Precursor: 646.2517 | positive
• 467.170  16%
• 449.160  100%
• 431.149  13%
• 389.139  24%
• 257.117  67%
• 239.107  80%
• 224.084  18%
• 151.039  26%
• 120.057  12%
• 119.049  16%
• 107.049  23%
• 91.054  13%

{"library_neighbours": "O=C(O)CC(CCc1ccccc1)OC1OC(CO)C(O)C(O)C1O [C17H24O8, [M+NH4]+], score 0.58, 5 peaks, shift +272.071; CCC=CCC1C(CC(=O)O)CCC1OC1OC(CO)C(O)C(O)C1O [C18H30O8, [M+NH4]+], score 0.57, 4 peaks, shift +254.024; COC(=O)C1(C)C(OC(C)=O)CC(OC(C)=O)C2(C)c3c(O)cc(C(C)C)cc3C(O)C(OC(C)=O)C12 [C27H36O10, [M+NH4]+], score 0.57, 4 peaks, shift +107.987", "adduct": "[M+NH4]+", "neutral_mass": "628.2156", "candidate_formulas": "C23H45Cl2F2N4O5PS (-2.3 ppm), C31H35ClF2N6O2S (-3.2 ppm), C32H36O13 (+3.6 ppm); 438 CHNOPSFCl formulas within 5 ppm", "formula": "C32H36O13", "np_class": "Terpenoids > Monoterpenoids > Secoiridoid monoterpenoids", "smiles": "CC=C1C(OC2OC(CO)C(O)C(O)C2O)OC=C2C(=O)OCCc3ccc(O)c(c3)Oc3ccc(cc3)CCOC(=O)CC21", "reported_from": "Fraxinus uhdei", "instrument": "Orbitrap ID-X", "collision_energy": "NCE 15/20/60 merged"}
